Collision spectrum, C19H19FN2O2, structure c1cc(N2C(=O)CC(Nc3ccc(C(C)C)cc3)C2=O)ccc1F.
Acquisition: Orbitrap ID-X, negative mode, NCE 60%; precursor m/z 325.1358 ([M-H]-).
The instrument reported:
41.9980(58)
110.0405(878)
118.0655(64)
134.0406(42)
134.0967(1000)
136.0196(114)
158.0964(37)
160.1122(280)
162.0352(140)
164.0507(38)
173.0836(37)
186.0926(21)
188.1089(21)
190.0299(24)
228.1183(84)
283.1243(43)
